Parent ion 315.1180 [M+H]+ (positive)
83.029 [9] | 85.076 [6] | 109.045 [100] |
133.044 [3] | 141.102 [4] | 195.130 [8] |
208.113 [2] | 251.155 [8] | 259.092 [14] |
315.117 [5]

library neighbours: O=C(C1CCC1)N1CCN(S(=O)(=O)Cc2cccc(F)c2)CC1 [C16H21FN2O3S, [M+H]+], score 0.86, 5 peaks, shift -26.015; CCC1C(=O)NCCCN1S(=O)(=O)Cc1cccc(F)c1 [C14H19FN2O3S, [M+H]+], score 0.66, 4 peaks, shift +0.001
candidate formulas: C8H19ClN6O5 (+0.6 ppm), C14H19FN2O3S (+2.2 ppm), C13H24ClFO3S (-3.7 ppm); 51 CHNOPSFCl formulas within 10 ppm
formula: C14H19FN2O3S
fragments: 259.092 C11H16FN2O2S+; 141.102 C7H13N2O+; 109.045 C7H6F+; 85.076 C4H9N2+
smiles: CCC(=O)N1CCN(S(=O)(=O)Cc2cccc(F)c2)CC1
instrument: Bruker timsTOF Pro 2
collision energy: 20/40/60 eV combined
ccs: 168.1
